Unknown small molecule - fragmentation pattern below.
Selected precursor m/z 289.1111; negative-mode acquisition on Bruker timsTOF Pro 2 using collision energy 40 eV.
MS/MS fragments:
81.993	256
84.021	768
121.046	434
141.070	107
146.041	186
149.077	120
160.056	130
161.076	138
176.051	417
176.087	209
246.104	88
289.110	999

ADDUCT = [M-H]-
FORMULA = C14H15FN4O2
GROUPS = amide; benzene ring; pyrrolidine; aryl fluoride
SMILES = CC1CC(c2ccc(F)cc2)CN1C(=O)c1nc(=O)[nH][nH]1
